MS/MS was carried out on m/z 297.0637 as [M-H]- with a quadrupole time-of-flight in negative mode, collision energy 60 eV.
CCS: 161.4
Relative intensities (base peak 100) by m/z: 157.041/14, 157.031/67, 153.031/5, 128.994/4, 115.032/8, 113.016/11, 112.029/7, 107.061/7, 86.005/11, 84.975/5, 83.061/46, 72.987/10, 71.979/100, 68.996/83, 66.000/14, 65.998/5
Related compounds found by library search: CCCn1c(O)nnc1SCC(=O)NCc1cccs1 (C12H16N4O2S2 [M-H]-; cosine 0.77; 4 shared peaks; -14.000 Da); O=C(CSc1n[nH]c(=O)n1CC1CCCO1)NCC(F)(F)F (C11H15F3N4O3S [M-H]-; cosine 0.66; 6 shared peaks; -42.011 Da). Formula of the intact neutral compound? C9H13F3N4O2S. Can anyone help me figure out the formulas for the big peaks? 86.005 C3HFNO-, 84.975 C3HOS-, 68.996 CF3-. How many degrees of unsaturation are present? 4. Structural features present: amide, thioether, trifluoromethyl. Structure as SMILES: CCCn1c(SCC(=O)NCC(F)(F)F)n[nH]c1=O.
